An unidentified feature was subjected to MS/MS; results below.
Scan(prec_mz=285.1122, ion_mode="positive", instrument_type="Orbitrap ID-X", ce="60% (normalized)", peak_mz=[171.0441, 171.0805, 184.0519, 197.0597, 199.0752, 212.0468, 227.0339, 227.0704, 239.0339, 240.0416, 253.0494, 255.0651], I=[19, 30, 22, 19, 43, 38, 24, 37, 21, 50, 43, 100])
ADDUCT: [M+H]+
FORMULA: C17H16O4
CLASS: Furanocoumarins
GROUPS: methoxy; benzene ring; furan
SMILES: C=CC(C)(C)c1c2occc2c(OC)c2ccc(=O)oc12
NAME: Furopinnarin
REPORTED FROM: Ruta pinnata
